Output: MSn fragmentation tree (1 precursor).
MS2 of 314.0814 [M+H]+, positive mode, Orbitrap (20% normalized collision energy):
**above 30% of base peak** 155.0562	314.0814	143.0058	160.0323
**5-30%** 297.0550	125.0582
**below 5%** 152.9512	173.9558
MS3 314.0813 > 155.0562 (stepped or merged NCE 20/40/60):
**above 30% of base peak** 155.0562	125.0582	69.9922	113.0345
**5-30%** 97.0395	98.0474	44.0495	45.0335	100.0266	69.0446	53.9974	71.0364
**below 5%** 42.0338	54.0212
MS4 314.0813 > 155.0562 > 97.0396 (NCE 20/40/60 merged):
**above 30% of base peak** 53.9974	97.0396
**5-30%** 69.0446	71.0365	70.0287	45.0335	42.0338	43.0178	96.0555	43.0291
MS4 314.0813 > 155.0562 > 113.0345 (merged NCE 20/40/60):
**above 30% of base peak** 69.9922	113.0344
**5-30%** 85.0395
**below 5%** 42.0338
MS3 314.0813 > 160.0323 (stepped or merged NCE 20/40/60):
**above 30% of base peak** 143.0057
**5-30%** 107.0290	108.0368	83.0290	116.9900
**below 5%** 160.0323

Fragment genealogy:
C12H14ClFN5O2+ -(C7H7ClFN)-> C5H7N4O2+ -(CH2N2O)-> C4H5N2O+
C12H14ClFN5O2+ -(C7H7ClFN)-> C5H7N4O2+ -(CH2N2)-> C4H5N2O2+
C12H14ClFN5O2+ -(C5H6N4O2)-> C7H8ClFN+
1. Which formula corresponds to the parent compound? C12H13ClFN5O2
2. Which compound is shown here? 4-amino-N-{2-[(2-chloro-6-fluorobenzyl)amino]ethyl}-1,2,5-oxadiazole-3-carboxamide
3. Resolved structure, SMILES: Nc1nonc1C(=O)NCCNCc1c(F)cccc1Cl
